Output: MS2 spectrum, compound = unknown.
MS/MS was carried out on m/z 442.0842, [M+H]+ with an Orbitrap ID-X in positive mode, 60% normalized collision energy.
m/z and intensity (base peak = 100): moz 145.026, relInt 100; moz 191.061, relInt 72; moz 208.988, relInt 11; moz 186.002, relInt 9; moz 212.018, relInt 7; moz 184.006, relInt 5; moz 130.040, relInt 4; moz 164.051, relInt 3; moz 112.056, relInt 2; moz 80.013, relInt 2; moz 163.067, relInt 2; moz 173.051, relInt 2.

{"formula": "C19H15F4N3O3S", "rdbe": "12", "smiles": "c1(-c2ccc(F)cc2)ccc(OCCNS(=O)(=O)c2ccccc2C(F)(F)F)nn1"}
